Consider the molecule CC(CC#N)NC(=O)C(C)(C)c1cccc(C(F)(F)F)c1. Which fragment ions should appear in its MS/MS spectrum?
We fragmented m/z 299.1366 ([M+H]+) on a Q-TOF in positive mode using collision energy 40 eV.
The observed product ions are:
strong (>30%): 159.0422 167.0672 187.0735
medium (5-30%): 194.0785 212.0888
weak (<5%): 86.0603 127.0360 177.0517 199.0611 214.0848 215.0677
CCS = 167.8
